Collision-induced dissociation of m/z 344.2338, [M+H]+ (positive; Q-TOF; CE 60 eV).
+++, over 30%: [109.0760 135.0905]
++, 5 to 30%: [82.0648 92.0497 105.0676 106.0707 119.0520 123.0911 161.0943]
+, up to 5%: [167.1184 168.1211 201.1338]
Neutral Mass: 343.2260
Candidate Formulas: C15H32F3N3S (-1.1 ppm), C20H29N3O2 (+1.6 ppm), C18H34NO3P (-3.2 ppm), C14H31F2N3O4 (-5.1 ppm); 21 CHNOPSFCl formulas within 10 ppm
Formula: C20H29N3O2
Fragments: 161.0943 C11H13O+; 135.0905 C8H11N2+; 123.0911 C7H11N2+; 109.0760 C6H9N2+; 92.0497 C6H6N+
Smiles: COCCn1nc(C)c(CNCc2ccc3c(c2)CC(C)(C)O3)c1C
